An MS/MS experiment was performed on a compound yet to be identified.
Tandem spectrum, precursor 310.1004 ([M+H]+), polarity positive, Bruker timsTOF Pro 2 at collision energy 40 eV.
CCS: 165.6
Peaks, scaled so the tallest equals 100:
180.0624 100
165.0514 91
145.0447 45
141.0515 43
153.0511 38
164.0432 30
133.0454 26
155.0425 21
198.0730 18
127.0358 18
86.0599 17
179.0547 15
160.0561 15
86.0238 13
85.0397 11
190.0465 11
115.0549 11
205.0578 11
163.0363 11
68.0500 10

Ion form [M+H]+; neutral M computed as 310.1004 - 1.0073 = 309.0931.
formula_candidates=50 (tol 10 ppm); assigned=C14H13F2N3O3; error=+2.0 ppm; rdbe=9
Fragment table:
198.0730 C10H10F2NO+, loss of C4H4N2O2
180.0624 C10H8F2N+, loss of C4H6N2O3
165.0514 C10H7F2+, loss of C4H7N3O3
164.0432 C10H6F2+, loss of C4H8N3O3
153.0511 C9H7F2+, loss of C5H7N3O3
145.0447 C10H6F+, loss of C4H8FN3O3
141.0515 C8H7F2+, loss of C6H7N3O3
Structure: n1oc(C)nc1C(=O)N1CC(O)CC1c1ccc(F)c(F)c1 (C14H13F2N3O3).
